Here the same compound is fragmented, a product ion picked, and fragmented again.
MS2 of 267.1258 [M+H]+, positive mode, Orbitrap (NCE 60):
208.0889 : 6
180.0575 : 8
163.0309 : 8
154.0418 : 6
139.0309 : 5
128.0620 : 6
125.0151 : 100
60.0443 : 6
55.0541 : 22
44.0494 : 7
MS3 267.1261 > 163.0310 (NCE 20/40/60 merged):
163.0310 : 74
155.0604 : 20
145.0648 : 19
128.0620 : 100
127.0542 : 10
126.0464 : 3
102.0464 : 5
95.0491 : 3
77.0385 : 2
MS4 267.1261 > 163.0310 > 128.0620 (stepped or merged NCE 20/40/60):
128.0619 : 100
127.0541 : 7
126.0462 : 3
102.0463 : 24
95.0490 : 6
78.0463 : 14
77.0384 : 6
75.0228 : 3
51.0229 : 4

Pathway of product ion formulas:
C14H20ClN2O+ -(C4H12N2O)-> C10H8Cl+ -(Cl)-> C10H8+
1. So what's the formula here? C14H19ClN2O
2. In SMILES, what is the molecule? C1CNC(Cc2ccc(Cl)cc2)CC1NC(C)=O
